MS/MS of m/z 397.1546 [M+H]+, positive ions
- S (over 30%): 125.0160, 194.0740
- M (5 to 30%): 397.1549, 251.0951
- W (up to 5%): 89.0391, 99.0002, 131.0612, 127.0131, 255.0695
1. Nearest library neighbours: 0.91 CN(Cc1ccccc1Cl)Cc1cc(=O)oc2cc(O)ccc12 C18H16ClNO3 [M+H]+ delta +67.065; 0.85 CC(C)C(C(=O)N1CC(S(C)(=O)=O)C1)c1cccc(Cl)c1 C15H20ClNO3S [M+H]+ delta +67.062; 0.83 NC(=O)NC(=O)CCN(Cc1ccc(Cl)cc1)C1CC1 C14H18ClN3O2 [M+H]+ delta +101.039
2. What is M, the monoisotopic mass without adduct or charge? 396.1465
3. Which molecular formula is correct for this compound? C20H21ClN6O
4. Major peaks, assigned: 251.0951 C13H16ClN2O+, 194.0740 C11H13ClN+, 125.0160 C7H6Cl+
5. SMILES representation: O=C(NCc1nnnn1-c1ccccc1)C1CCCN1Cc1ccc(Cl)cc1
6. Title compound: 1-[(4-chlorophenyl)methyl]-N-[(1-phenyl-1H-1,2,3,4-tetrazol-5-yl)methyl]pyrrolidine-2-carboxamide
7. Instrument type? Bruker timsTOF Pro 2
8. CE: 20/40/60 eV combined
9. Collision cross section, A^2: 191.4
